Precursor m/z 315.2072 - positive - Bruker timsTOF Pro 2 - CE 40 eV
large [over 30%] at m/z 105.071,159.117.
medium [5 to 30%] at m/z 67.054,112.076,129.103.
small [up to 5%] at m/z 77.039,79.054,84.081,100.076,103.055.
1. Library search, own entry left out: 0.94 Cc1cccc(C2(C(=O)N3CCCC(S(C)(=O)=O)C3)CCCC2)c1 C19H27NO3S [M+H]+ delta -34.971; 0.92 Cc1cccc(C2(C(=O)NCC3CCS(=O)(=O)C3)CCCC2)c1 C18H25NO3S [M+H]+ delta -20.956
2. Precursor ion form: [M+H]+
3. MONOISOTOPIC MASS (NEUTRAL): 314.1994
4. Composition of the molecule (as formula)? C19H26N2O2
5. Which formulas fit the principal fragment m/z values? 159.117 C12H15+, 112.076 C6H10NO+, 105.071 C8H9+
6. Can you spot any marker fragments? 84.081 = tetrahydropyridinium (piperidine type)
7. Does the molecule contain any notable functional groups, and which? amide; benzene ring; piperidine
8. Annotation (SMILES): C1CCC(C(=O)N2CCCC(C(N)=O)C2)(c2cccc(C)c2)C1
